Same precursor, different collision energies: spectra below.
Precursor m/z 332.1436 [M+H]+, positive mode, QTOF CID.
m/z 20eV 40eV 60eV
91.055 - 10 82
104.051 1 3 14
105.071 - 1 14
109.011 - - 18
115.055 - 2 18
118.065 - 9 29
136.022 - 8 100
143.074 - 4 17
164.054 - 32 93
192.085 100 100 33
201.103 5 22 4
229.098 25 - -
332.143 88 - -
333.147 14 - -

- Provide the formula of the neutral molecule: C17H21N3O2S
- What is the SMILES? Cc1cc(CNC(=O)C(c2ccccc2)N2CCSCC2)no1
